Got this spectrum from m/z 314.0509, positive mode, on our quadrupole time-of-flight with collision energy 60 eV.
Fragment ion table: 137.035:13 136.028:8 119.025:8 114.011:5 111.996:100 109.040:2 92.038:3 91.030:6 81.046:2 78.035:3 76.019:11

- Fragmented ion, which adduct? [M+H]+
- Precursor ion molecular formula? C13H11ClF2N3O2+
- Annotated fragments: 137.035 C6H5N2O2+
- Interpret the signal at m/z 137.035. C6H5N2O2+
- Which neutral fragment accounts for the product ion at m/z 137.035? C7H6ClF2N
- Determine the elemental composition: C13H10ClF2N3O2
- How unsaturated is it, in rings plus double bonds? 9
- functional_groups: amide; pyridine; aryl chloride
- Compound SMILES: O=C(Nc1cccnc1OCC(F)F)c1ccc(Cl)cn1
